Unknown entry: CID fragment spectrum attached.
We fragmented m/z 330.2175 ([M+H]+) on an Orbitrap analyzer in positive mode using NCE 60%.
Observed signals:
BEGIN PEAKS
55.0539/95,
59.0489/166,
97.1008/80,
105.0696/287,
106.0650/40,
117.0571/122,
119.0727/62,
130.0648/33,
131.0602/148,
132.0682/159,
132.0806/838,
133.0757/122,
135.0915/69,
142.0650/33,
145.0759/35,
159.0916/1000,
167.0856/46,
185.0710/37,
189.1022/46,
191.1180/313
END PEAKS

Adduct [M+H]+ -> M = 330.2175 - 1.0073 = 329.2102 Da
11 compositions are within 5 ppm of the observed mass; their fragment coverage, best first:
C19H27N3O2 -0.3 ppm, 100%
C12H24FN9O +4.4 ppm, 64%
C10H29FN7O2P -0.7 ppm, 54%
C12H27N9S -2.4 ppm, 50%
Most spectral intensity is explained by C19H27N3O2; it sits at -0.3 ppm with RDBE 8.
Assigned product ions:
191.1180 C11H15N2O+, loss of C8H13NO
159.0916 C10H11N2+, loss of C9H17NO2
133.0757 C8H9N2+, loss of C11H19NO2
132.0806 C9H10N+, loss of C10H18N2O2
132.0682 C8H8N2+, loss of C11H20NO2
131.0602 C8H7N2+, loss of C11H21NO2
59.0489 C3H7O+, loss of C16H21N3O
Fragment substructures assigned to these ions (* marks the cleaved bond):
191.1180 *Nc1cn(CCOC)c2ccccc12
159.0916 *CCn1cc(N*)c2ccccc21
133.0757 *Nc1cn(*)c2ccccc12
132.0806 *Cn1cc(*)c2ccccc21
Correct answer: COCCn1cc(NC(=O)NC2CCCCC2C)c2ccccc21 with formula C19H27N3O2
